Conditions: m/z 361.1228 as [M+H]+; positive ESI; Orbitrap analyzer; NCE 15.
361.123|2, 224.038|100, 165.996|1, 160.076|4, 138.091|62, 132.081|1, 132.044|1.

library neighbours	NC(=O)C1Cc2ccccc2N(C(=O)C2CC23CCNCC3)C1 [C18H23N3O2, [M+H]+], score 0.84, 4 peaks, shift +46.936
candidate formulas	C18H20N2O4S (+3.2 ppm), C16H17FN6OS (-3.7 ppm), C20H18F2O4 (-5.0 ppm); 55 CHNOPSFCl formulas within 5 ppm
formula	C18H20N2O4S
fragments	224.038 C10H10NO3S+; 138.091 C8H12NO+
rdbe	10
class	Anilides
groups	amide; aniline nitrogen; sulfonamide; benzene ring
smiles	c1cccc(OCC)c1NC(=O)c1ccccc1NS(=O)(=O)C1CC1
